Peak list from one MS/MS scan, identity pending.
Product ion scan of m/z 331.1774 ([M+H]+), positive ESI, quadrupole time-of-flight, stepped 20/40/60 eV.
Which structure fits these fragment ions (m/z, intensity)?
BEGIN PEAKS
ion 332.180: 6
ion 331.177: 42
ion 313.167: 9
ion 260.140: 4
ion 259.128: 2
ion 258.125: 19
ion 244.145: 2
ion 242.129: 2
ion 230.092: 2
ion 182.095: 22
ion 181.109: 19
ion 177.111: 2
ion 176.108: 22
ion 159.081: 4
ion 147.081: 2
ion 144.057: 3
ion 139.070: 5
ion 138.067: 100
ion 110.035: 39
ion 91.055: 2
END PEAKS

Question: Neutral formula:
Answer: C17H22N4O3
Question: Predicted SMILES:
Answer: CCn1nc(C)c(C(=O)N2CCOC(c3cccc(OC)c3)C2)n1
